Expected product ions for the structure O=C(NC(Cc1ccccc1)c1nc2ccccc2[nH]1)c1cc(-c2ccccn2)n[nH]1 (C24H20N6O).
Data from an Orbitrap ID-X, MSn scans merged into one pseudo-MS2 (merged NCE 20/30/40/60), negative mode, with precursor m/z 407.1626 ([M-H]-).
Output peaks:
40.019; 6% / 41.998; 46% / 65.014; 5% / 117.045; 26% / 141.045; 3% / 144.056; 23% / 171.043; 6% / 187.061; 39% / 217.076; 12% / 219.092; 100% / 236.118; 11% / 316.106; 5% / 407.160; 23%
